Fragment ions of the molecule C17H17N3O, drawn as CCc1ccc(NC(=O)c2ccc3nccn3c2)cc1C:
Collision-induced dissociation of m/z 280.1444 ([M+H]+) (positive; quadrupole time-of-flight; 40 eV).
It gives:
TALL | 117.046 [C7H5N2+],118.053 [C7H6N2+],119.062 [C7H7N2+],120.082 [C8H10N+],280.145 [C17H18N3O+]
MEDIUM | 78.035,135.056,145.041 [C8H5N2O+],247.111 [C16H13N3+],250.099 [C15H12N3O+],262.135 [C17H16N3+],265.121 [C16H15N3O+]
Ion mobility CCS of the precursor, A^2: 173.8
